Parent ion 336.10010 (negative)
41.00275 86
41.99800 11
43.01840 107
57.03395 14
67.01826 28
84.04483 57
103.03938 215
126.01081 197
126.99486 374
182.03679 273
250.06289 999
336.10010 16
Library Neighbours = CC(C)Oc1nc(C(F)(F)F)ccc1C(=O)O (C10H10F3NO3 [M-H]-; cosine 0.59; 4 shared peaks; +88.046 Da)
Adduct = [M-H]-
Candidate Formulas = C17H20ClNO4 (-2.1 ppm), C11H20F4NO4P (+2.3 ppm), C9H22Cl2FN5O3 (-3.0 ppm); 33 CHNOPSFCl formulas within 5 ppm
Formula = C17H20ClNO4
Precursor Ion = C17H19ClNO4-
Smiles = c1(C(O)CCNC(=O)C(C)(C)Oc2ccc(Cl)cc2)ccco1
Instrument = Orbitrap ID-X
Collision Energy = merged NCE 15/20/60
